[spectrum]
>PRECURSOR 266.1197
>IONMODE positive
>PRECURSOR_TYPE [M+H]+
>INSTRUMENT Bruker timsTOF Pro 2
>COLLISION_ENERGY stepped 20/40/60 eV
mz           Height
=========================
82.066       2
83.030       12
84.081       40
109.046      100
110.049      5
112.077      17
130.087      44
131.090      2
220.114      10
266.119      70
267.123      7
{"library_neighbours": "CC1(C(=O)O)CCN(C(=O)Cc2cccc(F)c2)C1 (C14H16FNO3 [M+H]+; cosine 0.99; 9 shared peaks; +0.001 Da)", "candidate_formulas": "C14H16FNO3 (+3.8 ppm), C12H18F3NS (+4.6 ppm), C8H17FN5O2P (+7.7 ppm), C11H20FNO3S (-8.9 ppm); 17 CHNOPSFCl formulas within 10 ppm", "formula": "C14H16FNO3", "smiles": "CC1(C(=O)O)CCN(C(=O)Cc2ccc(F)cc2)C1"}
